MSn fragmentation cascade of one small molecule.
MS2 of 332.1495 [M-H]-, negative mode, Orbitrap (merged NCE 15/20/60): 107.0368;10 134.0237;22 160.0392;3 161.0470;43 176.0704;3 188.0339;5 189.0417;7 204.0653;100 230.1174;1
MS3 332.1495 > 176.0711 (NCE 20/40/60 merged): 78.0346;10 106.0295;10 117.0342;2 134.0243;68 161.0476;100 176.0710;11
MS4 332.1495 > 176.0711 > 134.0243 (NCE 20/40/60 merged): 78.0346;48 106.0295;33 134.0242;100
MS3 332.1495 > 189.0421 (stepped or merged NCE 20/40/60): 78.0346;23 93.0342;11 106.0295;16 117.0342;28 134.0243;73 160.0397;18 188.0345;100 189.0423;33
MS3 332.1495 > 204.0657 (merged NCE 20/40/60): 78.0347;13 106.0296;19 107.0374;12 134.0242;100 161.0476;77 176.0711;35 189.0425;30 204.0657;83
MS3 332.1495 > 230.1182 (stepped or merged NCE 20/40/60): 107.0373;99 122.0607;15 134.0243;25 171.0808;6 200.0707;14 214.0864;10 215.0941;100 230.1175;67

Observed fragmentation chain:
C18H22NO5- -(C8H12O3)-> C10H10NO2- -(C3H6)-> C7H4NO2-
C18H22NO5- -(C8H15O2)-> C10H7NO3-
C18H22NO5- -(C7H12O2)-> C11H10NO3-
C18H22NO5- -(C4H6O3)-> C14H16NO2-
MolecularFormula: C18H23NO5
SMILES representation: C1CC2(CC(C)(C)O1)OC(=O)CC2C(=O)Nc1ccc(OC)cc1
